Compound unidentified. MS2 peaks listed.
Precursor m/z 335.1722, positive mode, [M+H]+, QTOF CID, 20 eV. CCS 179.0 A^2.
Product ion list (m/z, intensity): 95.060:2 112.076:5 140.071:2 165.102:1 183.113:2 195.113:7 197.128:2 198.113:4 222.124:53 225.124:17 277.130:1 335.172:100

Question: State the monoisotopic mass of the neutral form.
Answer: 334.1641
Question: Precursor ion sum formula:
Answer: C16H23N4O4+
Question: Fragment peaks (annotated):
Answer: 225.124 C11H17N2O3+, 222.124 C11H16N3O2+, 195.113 C10H15N2O2+
Question: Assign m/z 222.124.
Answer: C11H16N3O2+
Question: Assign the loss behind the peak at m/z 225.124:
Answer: C5H6N2O
Question: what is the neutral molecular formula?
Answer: C16H22N4O4
Question: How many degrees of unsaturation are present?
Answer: 8
Question: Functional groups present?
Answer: methoxy, tertiary amine, morpholine
Question: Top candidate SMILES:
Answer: COCc1cc(CN2CC(C)OC(c3nc(C4CC4)no3)C2)no1
